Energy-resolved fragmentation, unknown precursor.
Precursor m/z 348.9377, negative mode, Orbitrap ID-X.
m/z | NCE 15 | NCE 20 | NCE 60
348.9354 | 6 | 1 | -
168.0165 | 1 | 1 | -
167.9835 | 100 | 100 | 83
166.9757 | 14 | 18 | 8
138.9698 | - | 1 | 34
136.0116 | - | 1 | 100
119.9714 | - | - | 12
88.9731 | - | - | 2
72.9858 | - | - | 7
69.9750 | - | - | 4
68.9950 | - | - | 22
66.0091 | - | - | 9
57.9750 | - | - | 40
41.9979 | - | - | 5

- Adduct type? [M-H]-
- Formula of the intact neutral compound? C10H6BrF3N4S
- Give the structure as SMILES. c1cc(C2Nn3c(nnc3C(F)(F)F)S2)ccc1Br
